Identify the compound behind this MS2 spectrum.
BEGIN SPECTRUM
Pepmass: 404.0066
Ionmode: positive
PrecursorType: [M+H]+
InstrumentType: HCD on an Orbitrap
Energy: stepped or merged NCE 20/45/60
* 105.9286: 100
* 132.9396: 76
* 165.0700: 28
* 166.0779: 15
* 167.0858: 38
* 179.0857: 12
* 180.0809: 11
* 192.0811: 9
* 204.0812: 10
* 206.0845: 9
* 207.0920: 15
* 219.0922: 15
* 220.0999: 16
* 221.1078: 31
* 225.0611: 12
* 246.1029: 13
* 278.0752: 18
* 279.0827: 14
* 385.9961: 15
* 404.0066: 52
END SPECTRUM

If [M+H]+ is correct, the neutral compound is 404.0066 - 1.0073 = 402.9993 Da.
Elemental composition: C17H14BrN3O2S, +0.8 ppm, RDBE 12.
Observed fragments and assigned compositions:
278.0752 C16H12N3S+, loss of CH3BrO2
219.0922 C15H11N2+, loss of C2H4BrNO2S
167.0858 C13H11+, loss of C4H4BrN3O2S
166.0779 C13H10+, loss of C4H5BrN3O2S
165.0700 C13H9+, loss of C4H6BrN3O2S
These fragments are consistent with Lesinurad, C17H14BrN3O2S (O=C(O)CSc1nnc(Br)n1-c1ccc(C2CC2)c2ccccc12).
